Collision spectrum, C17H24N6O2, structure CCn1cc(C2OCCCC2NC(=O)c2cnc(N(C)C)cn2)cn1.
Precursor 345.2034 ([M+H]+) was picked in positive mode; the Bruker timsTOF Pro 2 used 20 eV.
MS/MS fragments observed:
MZ 150.067, abundance 20, id C7H8N3O+
MZ 167.094, abundance 9, id C7H11N4O+
MZ 179.119, abundance 100, id C10H15N2O+
MZ 249.135, abundance 2, id C12H17N4O2+
MZ 345.203, abundance 2, id C17H25N6O2+
